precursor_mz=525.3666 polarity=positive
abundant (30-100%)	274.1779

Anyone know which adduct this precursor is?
[2M+Na]+
Monoisotopic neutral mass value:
251.1885
Which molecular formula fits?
C15H25NO2
Precursor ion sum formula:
C30H50N2NaO4+
Fragmentation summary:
274.1779 C15H25NNaO2+
Instrument:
Bruker timsTOF Pro 2
Collision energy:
40 eV
CCS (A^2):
248.7
